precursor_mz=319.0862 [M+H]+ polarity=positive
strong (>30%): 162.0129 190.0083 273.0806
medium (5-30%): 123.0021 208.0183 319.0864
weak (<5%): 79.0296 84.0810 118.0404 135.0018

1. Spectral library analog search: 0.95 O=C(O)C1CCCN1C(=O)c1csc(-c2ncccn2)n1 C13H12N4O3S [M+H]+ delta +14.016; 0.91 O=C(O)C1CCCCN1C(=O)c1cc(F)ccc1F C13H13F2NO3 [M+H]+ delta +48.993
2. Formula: C14H14N4O3S
3. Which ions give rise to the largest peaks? 273.0806 C13H13N4OS+, 190.0083 C8H4N3OS+, 162.0129 C7H4N3S+, 135.0018 C6H3N2S+, 123.0021 C5H3N2S+, 84.0810 C5H10N+, 79.0296 C4H3N2+
4. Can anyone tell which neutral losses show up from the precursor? CH2O2 (formic acid (or H2O + CO)) to 273.0806
5. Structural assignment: n1c(C(=O)N2CCCCC2C(=O)O)csc1-c1ncccn1
6. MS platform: Bruker timsTOF Pro 2
7. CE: stepped 20/40/60 eV
8. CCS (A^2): 170.3
